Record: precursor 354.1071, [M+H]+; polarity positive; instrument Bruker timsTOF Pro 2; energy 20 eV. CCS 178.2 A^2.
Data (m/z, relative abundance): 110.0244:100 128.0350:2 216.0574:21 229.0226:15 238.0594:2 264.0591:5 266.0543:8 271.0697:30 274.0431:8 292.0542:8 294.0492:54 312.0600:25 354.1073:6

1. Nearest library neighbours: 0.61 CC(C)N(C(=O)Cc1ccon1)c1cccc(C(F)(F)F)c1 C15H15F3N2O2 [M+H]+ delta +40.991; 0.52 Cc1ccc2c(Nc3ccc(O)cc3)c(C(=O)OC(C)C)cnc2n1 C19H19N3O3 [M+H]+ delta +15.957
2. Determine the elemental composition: C16H14F3N3O3
3. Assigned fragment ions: 312.0600 C13H9F3N3O3+; 294.0492 C13H7F3N3O2+; 271.0697 C12H10F3N2O2+
4. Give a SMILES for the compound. Cc1cc(-c2nc(-c3ccc(OC(C)C)cc3C(F)(F)F)no2)no1
